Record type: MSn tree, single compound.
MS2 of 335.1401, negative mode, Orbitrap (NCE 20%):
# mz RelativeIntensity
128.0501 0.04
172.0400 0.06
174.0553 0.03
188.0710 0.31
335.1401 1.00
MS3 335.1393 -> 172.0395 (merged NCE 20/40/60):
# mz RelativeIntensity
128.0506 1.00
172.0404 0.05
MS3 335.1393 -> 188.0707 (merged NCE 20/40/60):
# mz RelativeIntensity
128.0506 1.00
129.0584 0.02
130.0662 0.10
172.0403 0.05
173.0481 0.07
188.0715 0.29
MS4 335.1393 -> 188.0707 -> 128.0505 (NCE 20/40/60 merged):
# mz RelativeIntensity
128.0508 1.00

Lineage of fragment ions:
C20H19N2O3- -(C10H13NO)-> C10H6NO2-
C20H19N2O3- -(C9H9NO)-> C11H10NO2- -(C2H4O2)-> C9H6N-
What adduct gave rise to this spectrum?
[M-H]-
Determine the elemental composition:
C20H20N2O3
Suggested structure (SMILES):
c1ccc(NC(=O)Cn2cc(C(=O)OC)c3ccccc32)c(C)c1C
